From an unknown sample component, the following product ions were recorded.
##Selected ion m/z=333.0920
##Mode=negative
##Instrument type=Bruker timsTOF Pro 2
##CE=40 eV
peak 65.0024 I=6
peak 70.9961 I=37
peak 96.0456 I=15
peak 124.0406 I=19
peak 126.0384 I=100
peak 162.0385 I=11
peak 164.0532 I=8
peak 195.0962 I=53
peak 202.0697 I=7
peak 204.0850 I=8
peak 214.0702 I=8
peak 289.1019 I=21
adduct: [M-H]-
formula: C16H18N2O4S
smiles: c1c(C(=O)O)coc1C(=O)N(C)C1CCCc2nc(CC)sc21
